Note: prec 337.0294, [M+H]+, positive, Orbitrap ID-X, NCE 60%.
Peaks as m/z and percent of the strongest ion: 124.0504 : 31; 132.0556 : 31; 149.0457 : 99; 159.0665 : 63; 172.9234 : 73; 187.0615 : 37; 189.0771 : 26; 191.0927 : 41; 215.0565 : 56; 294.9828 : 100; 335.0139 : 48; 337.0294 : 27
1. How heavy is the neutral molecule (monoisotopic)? 336.0222
2. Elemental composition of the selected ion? C13H14BrN4O2+
3. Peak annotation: 294.9828 C10H8BrN4O2+, 172.9234 C5H2BrO2+, 149.0457 C6H5N4O+
4. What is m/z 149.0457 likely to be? C6H5N4O+
5. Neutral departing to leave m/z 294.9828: C3H6
6. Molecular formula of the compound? C13H13BrN4O2
7. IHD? 9
8. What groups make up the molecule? amide, aniline nitrogen, pyrrolidine, furan, pyrimidine, aryl bromide
9. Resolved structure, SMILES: O=C(Nc1cnc(N2CCCC2)nc1)c1ccc(Br)o1
